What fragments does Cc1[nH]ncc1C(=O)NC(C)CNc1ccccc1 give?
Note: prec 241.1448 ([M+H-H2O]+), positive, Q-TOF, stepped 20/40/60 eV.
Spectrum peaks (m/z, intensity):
BIG PEAKS (over 30%): m/z 116.0500; 159.0922; 241.1454
MID-SIZE PEAKS (5 to 30%): m/z 89.0388; 109.0765
SMALL PEAKS (up to 5%): m/z 130.0656; 132.0782
Ion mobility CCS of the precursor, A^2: 153.5
